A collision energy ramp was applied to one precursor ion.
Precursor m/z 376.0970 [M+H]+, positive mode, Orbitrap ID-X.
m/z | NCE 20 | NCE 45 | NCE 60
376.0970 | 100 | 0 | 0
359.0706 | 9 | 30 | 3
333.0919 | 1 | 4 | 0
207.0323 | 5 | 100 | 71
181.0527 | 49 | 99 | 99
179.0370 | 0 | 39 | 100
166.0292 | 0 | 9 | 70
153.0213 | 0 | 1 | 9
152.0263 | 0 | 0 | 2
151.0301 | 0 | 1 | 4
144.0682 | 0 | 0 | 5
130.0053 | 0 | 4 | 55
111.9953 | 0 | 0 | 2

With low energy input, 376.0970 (C17H16ClFN5O2+) is the prominent product ion; with high energy input, 179.0370 (C9H8ClN2+) is.
fragments	359.0706 C17H13ClFN4O2+, 207.0323 C10H8ClN2O+, 181.0527 C9H10ClN2+, 179.0370 C9H8ClN2+
formula	C17H15ClFN5O2
smiles	CCc1nc2ccc(Cl)cn2c1C(=O)Nc1ccc(F)c(NC(N)=O)c1
